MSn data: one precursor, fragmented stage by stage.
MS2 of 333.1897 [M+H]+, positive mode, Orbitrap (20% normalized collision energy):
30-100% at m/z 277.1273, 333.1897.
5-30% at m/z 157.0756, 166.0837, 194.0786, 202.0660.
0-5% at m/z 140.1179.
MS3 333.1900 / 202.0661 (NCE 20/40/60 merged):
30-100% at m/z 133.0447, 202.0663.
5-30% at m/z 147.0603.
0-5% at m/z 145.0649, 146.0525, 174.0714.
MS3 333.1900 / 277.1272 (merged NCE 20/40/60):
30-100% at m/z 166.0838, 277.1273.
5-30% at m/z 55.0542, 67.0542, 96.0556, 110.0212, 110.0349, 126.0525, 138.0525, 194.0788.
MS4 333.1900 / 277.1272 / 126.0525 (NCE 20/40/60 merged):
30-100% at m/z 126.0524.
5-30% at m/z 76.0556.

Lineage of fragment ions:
C15H24F3N4O+, minus C4H8 gives C11H16F3N4O+, minus C7H9N3O gives C4H7F3N+
Which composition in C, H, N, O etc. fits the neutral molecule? C15H23F3N4O. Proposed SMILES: CC(C)(C)n1cc(NC(=O)C2CCCN(CC(F)(F)F)C2)cn1.
